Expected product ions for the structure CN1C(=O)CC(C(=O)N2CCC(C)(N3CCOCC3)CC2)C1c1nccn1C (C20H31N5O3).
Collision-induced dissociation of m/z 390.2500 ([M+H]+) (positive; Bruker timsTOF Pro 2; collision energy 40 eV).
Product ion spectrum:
303.183  41,
272.140  18,
221.129  18,
208.109  22,
206.093  100,
178.098  36,
175.051  17,
124.087  99,
124.076  18,
124.040  20,
83.061  18,
82.065  22
CCS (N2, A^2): 200.1
